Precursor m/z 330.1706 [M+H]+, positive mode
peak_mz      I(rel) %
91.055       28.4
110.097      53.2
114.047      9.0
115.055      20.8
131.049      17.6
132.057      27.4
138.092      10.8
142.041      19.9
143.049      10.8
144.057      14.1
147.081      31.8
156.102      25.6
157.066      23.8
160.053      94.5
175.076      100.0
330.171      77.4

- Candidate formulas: C12H23N7O2S (-0.2 ppm), C19H23NO4 (+1.9 ppm), C9H22ClF2N9 (-6.5 ppm), C12H28FN3O2S2 (+8.0 ppm); 35 CHNOPSFCl formulas within 10 ppm
- Write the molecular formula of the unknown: C19H23NO4
- Putative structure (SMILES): COc1ccc(C2CC2C(=O)N2CCC3(C(=O)O)CCCC23)cc1
- Which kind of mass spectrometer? Bruker timsTOF Pro 2
- Energy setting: stepped 20/40/60 eV
- Collision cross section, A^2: 179.1
